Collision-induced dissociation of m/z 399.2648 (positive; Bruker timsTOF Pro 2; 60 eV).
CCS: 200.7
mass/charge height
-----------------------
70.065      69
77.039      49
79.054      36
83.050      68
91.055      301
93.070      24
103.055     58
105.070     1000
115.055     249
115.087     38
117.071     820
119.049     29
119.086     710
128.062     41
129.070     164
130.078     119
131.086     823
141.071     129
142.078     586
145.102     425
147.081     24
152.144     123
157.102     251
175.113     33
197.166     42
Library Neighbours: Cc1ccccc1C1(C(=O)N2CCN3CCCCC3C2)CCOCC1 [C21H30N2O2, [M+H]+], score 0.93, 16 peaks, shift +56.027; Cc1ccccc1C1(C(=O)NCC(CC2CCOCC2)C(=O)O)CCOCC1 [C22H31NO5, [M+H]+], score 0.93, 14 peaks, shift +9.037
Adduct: [M+H]+
Formula: C24H34N2O3
Fragments: 142.078 C11H10+; 131.086 C10H11+; 119.086 C9H11+; 117.071 C9H9+; 105.070 C8H9+
Smiles: Cc1ccccc1C1(C(=O)NC2CCCN(C3CCCCC3)C2=O)CCOCC1
